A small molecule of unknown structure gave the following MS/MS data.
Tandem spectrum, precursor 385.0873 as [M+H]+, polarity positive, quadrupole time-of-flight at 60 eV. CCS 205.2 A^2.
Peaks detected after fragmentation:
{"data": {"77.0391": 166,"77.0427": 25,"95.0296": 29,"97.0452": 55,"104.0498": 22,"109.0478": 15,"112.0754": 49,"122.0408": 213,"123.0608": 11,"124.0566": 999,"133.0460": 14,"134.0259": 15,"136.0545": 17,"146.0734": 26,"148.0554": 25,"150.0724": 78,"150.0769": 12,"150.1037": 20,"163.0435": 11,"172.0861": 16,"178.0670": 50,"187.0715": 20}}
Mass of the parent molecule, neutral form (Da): 384.0791
PRECURSOR_FORMULA: C16H18FN2O6S+
Q: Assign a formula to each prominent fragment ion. 150.0724 C9H9FN+; 124.0566 C7H7FN+; 122.0408 C7H5FN+; 97.0452 C6H6F+; 77.0391 C6H5+
Which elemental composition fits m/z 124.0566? C7H7FN+
Lost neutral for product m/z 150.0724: C7H9NO6S
Signature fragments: 77.0391 = phenyl
Which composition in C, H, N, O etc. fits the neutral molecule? C16H17FN2O6S
Rings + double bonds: 9
Substructures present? carboxylic acid, amide, lactam, benzene ring, aryl fluoride
Deduced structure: O=C(O)C1CS(=O)(=O)CCN1C(=O)C1CC(=O)N(c2ccccc2F)C1
